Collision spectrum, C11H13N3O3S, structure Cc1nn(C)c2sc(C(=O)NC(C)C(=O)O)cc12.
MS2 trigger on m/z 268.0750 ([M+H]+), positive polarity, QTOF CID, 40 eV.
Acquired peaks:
222.070 66 C10H12N3OS+
179.028 100 C8H7N2OS+
153.048 66 C7H9N2S+
152.040 56 C7H8N2S+
151.034 78 C7H7N2S+
136.022 62 C7H6NS+
135.014 32 C7H5NS+
124.022 30
120.068 35
119.061 40
112.023 54
107.061 28
CCS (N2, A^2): 163.9
